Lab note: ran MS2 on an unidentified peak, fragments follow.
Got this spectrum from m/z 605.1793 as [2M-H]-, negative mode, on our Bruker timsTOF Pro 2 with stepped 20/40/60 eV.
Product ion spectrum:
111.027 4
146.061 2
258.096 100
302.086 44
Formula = C16H17NO3S
Rdbe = 9
Smiles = Cc1cc(C(=O)Nc2cccc(C(C)C(=O)O)c2)sc1C
Name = 2-[3-(4,5-dimethylthiophene-2-amido)phenyl]propanoic acid
